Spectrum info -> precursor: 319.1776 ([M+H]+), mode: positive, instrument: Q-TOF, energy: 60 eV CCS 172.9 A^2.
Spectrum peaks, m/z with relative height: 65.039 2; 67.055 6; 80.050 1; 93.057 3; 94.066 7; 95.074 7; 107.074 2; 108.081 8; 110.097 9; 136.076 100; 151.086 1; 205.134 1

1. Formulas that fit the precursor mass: C16H22N4O3 (+3.6 ppm), C16H30O2S2 (+5.0 ppm), C11H23ClN8O (+6.2 ppm), C10H23N8O2P (+6.8 ppm), C11H20F2N8O (-7.8 ppm); 25 CHNOPSFCl formulas within 10 ppm
2. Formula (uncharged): C16H22N4O3
3. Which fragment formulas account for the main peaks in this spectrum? 136.076 C8H10NO+, 110.097 C7H12N+, 108.081 C7H10N+, 95.074 C6H9N+, 94.066 C6H8N+
4. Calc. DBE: 8
5. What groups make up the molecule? amide; pyrazole
6. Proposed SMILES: Cc1cc(C(=O)NC2COCC2Oc2cnn(C)c2)c(C)n1C
